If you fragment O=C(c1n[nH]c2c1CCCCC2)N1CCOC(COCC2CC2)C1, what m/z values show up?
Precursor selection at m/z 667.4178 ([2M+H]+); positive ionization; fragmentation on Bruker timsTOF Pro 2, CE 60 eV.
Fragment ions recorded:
strong (>30%): 163.087 [C9H11N2O+] 280.167 [C14H22N3O3+] 334.213 [C18H28N3O3+]
medium (5-30%): 100.076 [C5H10NO+] 206.130 [C11H16N3O+]
weak (<5%): 177.103 [C10H13N2O+] 262.155 [C14H20N3O2+] 172.133 [C9H18NO2+] 118.087 [C5H12NO2+]
Ion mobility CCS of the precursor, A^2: 269.7
